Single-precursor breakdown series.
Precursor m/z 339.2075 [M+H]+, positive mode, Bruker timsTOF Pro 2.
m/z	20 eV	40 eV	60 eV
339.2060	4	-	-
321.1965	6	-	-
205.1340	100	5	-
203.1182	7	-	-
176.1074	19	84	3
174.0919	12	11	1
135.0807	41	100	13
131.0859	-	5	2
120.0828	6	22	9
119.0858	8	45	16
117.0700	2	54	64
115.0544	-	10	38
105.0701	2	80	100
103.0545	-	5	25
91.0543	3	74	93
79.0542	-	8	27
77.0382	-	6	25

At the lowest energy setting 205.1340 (C12H17N2O+) is the base peak; at the highest, 105.0701 (C8H9+) is.
State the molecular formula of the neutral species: C21H26N2O2. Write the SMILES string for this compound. CC(NCC1CC(=O)N(C)C1c1ccccc1)c1cccc(CO)c1. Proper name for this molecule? (4S,5R)-4-[({1-[3-(hydroxymethyl)phenyl]ethyl}amino)methyl]-1-methyl-5-phenylpyrrolidin-2-one.
